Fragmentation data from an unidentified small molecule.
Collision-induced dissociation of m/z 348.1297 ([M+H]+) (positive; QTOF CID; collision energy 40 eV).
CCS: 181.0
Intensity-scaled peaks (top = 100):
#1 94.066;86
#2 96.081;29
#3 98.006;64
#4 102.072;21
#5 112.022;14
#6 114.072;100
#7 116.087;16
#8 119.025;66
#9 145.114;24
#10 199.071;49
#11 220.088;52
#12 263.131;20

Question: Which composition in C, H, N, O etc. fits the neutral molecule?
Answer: C16H18FN5OS
Question: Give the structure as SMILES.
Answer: C1C(F)CC(CN(C)C(=O)c2c[nH]c(C#N)c2)N1Cc1nccs1
